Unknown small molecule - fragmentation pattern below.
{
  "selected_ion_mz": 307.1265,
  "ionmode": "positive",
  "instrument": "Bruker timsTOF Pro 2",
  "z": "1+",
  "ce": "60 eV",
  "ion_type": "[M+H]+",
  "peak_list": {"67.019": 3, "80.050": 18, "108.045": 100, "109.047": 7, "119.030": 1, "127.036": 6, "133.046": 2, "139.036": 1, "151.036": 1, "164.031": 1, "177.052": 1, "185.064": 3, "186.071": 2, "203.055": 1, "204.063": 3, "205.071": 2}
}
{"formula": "C16H16F2N2O2", "smiles": "Cc1[nH]ccc1C(=O)N1CCOC(c2ccc(F)cc2F)C1", "name": "2-(2,4-difluorophenyl)-4-(2-methyl-1H-pyrrole-3-carbonyl)morpholine"}
